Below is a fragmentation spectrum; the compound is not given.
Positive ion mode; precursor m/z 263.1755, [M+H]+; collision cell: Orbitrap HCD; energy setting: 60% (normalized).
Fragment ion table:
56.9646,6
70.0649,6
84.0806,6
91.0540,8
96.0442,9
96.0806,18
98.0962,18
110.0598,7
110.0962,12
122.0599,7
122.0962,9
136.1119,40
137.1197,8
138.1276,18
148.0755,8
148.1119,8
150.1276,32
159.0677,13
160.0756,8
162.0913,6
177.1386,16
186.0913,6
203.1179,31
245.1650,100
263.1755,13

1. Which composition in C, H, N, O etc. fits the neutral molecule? C15H22N2O2
2. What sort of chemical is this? Lupin alkaloids / Matrine alkaloids
3. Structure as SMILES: O=C1C=CCC2C3CCC[N+]4([O-])CCCC(CN12)C34
4. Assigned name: Oxysophocarpine
5. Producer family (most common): Fabaceae
